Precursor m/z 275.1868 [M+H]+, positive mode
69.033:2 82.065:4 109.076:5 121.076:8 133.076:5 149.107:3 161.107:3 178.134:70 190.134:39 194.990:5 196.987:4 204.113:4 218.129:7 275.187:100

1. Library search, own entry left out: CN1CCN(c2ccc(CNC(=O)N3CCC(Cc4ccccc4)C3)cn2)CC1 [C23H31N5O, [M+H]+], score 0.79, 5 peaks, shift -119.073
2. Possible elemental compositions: C15H22N4O (+0.6 ppm), C15H30S2 (+2.3 ppm), C12H23FN4O2 (-3.6 ppm)
3. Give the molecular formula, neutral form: C15H22N4O
4. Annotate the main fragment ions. 218.129 C12H16N3O+, 190.134 C11H16N3+, 178.134 C10H16N3+, 133.076 C8H9N2+, 121.076 C7H9N2+
5. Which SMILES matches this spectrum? N1(c2ncccc2CNC(=O)C2CC2)CCN(C)CC1
6. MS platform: Orbitrap ID-X
7. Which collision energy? NCE 20%
